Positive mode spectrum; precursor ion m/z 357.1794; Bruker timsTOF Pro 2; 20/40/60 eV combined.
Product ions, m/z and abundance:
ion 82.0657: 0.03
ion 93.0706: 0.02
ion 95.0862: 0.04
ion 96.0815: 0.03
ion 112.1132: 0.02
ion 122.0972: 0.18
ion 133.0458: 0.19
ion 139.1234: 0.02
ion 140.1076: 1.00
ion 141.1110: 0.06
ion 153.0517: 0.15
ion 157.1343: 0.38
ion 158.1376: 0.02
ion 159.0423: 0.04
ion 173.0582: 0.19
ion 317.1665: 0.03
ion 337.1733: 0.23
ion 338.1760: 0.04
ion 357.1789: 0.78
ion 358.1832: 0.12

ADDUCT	[M+H]+
NEUTRAL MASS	356.1712
FORMULA	C18H23F3N2O2
SMILES	NC(=O)CCC1CCN(C(=O)CCc2ccc(C(F)(F)F)cc2)CC1
NAME	3-(1-{3-[4-(trifluoromethyl)phenyl]propanoyl}piperidin-4-yl)propanamide
